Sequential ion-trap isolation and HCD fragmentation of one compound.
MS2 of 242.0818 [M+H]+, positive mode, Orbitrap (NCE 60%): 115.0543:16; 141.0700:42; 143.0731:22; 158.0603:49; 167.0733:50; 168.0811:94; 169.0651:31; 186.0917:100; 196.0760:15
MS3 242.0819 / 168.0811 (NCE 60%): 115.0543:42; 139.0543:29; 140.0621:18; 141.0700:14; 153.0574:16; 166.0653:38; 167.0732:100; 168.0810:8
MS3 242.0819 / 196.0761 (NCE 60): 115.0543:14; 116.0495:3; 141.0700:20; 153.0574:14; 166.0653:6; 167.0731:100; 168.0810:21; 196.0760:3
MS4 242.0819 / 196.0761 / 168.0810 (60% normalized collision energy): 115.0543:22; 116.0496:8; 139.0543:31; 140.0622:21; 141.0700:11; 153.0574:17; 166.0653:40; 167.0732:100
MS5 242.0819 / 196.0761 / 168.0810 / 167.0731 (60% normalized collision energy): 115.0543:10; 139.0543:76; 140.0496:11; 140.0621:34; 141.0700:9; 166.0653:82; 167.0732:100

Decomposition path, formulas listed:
C14H12NO3+, minus C2H2O3 gives C12H10N+
C14H12NO3+, minus CH2O2 gives C13H10NO+, minus CO gives C12H10N+, minus H gives C12H9N+
- Top-ranked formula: C14H11NO3
- Proposed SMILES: c1ccc2c(c1)C1=C(C(=O)C2=O)C(C)(C)C(=O)N1
